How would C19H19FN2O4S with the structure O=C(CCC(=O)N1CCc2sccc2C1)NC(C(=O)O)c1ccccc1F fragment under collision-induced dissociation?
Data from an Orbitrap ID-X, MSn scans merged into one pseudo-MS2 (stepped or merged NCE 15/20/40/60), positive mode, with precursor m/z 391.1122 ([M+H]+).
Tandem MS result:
44.9794/12;
55.0178/5;
56.0131/2;
56.0494/5;
77.0385/8;
79.0541/22;
84.0443/12;
95.0491/10;
97.0447/3;
111.0262/3;
112.0392/3;
123.0261/100;
124.0555/4;
125.0395/3;
140.0527/8;
164.0528/2;
166.0321/4;
194.0634/4;
222.0584/82;
252.0667/3
